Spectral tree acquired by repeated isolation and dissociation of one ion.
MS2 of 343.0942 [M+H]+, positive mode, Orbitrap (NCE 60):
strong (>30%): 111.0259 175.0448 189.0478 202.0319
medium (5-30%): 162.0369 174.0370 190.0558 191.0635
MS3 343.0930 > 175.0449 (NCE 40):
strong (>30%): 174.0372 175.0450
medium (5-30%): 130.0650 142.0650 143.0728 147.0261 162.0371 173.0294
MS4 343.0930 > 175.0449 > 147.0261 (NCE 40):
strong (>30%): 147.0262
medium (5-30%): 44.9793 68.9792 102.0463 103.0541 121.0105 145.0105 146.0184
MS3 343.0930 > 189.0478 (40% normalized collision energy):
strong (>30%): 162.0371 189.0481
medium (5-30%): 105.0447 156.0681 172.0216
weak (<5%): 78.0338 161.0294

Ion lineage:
C18H19N2OS2+ -(C8H10NOS)-> C10H9NS+ -(CH2N)-> C9H7S+
C18H19N2OS2+ -(C8H10OS)-> C10H9N2S+
formula	C18H18N2OS2
smiles	s1ccc(-c2cc(CNC(=O)CCc3sccc3C)ccn2)c1
